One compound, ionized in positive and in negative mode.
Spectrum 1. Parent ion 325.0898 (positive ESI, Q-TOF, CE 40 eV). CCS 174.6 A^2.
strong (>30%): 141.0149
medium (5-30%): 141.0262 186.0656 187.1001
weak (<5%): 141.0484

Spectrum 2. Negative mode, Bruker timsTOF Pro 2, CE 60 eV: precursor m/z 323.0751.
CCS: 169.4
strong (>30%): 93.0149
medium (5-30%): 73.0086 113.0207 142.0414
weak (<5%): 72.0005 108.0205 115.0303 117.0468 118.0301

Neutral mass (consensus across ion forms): 324.0825 from 325.0898 as [M+H]+; 324.0824 from 323.0751 as [M-H]-
Write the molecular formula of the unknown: C17H10F2N4O
Major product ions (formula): from the [M-H]- precursor, 113.0207 C6H3F2-; 93.0149 C6H2F-; 73.0086 C6H-
2D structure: N#Cc1ccc(-n2nccc2NC(=O)c2ccc(F)cc2F)cc1
Record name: N-[1-(4-cyanophenyl)-1H-pyrazol-5-yl]-2,4-difluorobenzamide
